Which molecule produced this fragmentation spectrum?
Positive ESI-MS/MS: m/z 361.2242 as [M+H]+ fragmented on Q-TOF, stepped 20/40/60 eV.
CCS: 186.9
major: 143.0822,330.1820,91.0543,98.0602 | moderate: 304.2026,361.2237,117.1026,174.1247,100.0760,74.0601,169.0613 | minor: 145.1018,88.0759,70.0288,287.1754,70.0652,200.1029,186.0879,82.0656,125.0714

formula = C19H28N4O3
smiles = CNC(=O)NCC1CN(C(=O)NCC2(c3ccccc3)CCC2)CCO1
name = 2-{[(methylcarbamoyl)amino]methyl}-N-[(1-phenylcyclobutyl)methyl]morpholine-4-carboxamide
